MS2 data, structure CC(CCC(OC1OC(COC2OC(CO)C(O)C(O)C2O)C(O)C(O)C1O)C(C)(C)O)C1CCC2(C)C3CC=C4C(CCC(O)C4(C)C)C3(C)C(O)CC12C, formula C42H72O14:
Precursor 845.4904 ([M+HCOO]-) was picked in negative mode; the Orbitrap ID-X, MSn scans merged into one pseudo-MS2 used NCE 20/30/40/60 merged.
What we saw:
285.0765:100 161.0447:40[C6H9O5-] 148.0164:56 134.0372:53 101.0239:68[C4H5O3-] 89.0240:37[C3H5O3-] 71.0134:84[C3H3O2-] 59.0135:71[C2H3O2-]
